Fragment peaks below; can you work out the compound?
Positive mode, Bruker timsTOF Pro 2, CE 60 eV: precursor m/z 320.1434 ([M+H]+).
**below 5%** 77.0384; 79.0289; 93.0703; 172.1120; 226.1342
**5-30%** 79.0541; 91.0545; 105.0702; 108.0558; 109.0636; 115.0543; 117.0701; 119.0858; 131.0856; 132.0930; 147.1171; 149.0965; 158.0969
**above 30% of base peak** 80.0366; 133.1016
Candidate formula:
C16H21N3O2S
Structure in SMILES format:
Cc1c(C)c(C)c(S(=O)(=O)N(C)c2cnccn2)c(C)c1C
